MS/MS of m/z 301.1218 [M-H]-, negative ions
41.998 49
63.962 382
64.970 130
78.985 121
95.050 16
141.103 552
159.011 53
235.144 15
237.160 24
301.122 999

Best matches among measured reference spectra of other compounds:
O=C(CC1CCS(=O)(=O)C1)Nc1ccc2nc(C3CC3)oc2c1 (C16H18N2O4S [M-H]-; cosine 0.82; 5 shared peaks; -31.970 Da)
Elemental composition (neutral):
C13H22N2O4S
What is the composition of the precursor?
C13H21N2O4S-
Fragment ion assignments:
159.011 C6H7O3S-; 141.103 C7H13N2O-; 78.985 CH3O2S-; 64.970 HO2S-; 63.962 O2S-
Which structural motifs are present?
amide; sulfone
Output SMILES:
O=C(CC1CCS(=O)(=O)C1)NNC(=O)C1CCCCC1
What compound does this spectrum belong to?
N'-[2-(1,1-dioxidotetrahydro-3-thienyl)acetyl]cyclohexanecarbohydrazide
Which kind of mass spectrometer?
Orbitrap ID-X
Collision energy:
NCE 20/45/60 merged
